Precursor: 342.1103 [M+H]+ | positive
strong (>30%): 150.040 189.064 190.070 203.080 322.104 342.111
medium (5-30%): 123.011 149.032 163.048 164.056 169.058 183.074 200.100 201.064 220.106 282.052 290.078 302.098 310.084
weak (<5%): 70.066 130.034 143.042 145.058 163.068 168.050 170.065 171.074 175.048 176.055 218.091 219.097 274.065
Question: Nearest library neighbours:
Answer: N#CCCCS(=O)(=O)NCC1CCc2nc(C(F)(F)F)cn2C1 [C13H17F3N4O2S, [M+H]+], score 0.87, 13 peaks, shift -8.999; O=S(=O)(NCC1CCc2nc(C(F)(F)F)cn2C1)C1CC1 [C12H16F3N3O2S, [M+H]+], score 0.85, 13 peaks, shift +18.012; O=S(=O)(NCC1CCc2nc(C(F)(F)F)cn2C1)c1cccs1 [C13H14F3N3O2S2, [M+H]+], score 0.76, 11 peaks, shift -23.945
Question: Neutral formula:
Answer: C12H18F3N3O3S
Question: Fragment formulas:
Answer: 322.104 C12H18F2N3O3S+; 310.084 C11H15F3N3O2S+; 282.052 C9H11F3N3O2S+; 220.106 C9H13F3N3+; 203.080 C9H10F3N2+; 189.064 C8H8F3N2+; 163.048 C6H6F3N2+; 123.011 C3H7O3S+
Question: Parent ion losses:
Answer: FH (hydrogen fluoride) to 322.104; CH4O (methanol) to 310.084
Question: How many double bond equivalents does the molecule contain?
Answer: 4
Question: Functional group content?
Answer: methoxy, sulfonamide, imidazole, trifluoromethyl
Question: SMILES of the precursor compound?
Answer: COCCS(=O)(=O)NCC1CCc2nc(C(F)(F)F)cn2C1
Question: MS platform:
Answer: Bruker timsTOF Pro 2
Question: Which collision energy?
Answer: 40 eV
Question: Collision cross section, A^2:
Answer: 165.5
